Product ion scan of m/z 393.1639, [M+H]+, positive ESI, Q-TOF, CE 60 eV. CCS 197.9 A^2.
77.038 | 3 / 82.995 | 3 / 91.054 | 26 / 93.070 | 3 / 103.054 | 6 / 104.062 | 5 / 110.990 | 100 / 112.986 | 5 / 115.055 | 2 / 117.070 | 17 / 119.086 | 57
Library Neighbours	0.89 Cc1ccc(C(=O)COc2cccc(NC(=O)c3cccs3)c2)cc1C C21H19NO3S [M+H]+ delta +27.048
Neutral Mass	392.1558
Formula	C23H24N2O2S
Diagnostic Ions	91.054 = benzyl/tropylium, 77.038 = phenyl
Smiles	Cc1cccc(C(C)NC(=O)C(Cc2ccccc2)NC(=O)c2cccs2)c1
